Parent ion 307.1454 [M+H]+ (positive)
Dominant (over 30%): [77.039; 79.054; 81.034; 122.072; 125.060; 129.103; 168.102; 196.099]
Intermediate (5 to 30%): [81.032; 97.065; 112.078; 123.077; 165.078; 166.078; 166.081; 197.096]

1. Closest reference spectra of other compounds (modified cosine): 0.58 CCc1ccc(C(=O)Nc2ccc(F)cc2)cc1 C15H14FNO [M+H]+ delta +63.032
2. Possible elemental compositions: C16H19FN2O3 (+0.5 ppm), C10H21F3N2O5 (-7.0 ppm), C14H16F2N6 (-7.6 ppm), C9H22N8S2 (-9.0 ppm); 33 CHNOPSFCl formulas within 10 ppm
3. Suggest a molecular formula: C16H19FN2O3
4. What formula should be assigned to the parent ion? C16H20FN2O3+
5. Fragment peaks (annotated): 196.099 C10H14NO3+; 168.102 C9H14NO2+; 125.060 C7H9O2+; 122.072 C8H10O+; 79.054 C6H7+
6. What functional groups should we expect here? amide; benzene ring; aryl fluoride
7. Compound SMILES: O=C(C1CC2CCC1O2)N(C)CC(=O)Nc1cccc(F)c1
8. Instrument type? Bruker timsTOF Pro 2
9. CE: 20/40/60 eV combined
10. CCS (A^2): 169.6
